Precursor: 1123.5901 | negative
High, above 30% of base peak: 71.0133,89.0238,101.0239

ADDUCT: [M-H]-
FORMULA: C54H92O24
NP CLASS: Terpenoids; Triterpenoids; Cucurbitane triterpenoids
SMILES: CC(CCC(OC1OC(COC2OC(CO)C(O)C(O)C2O)C(O)C(O)C1OC1OC(CO)C(O)C(O)C1O)C(C)(C)O)C1CCC2(C)C3CC=C4C(CCC(OC5OC(CO)C(O)C(O)C5O)C4(C)C)C3(C)C(O)CC12C
NAME: Siamenoside I
MAIN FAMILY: Cucurbitaceae
INSTRUMENT: Orbitrap ID-X
COLLISION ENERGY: NCE 45
